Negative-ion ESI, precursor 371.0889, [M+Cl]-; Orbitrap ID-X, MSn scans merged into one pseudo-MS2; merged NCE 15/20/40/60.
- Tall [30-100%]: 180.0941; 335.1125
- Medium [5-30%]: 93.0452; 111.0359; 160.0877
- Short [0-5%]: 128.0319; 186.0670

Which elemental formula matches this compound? C16H15F3N4O
Q: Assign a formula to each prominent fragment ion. 335.1125 C16H14F3N4O-, 180.0941 C9H11FN3-, 111.0359 C5H4FN2-
Neutral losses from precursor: ClH (hydrogen chloride) to 335.1125
Can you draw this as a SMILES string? O=C(Nc1cc(F)cc(F)c1)N1CCN(c2ncccc2F)CC1
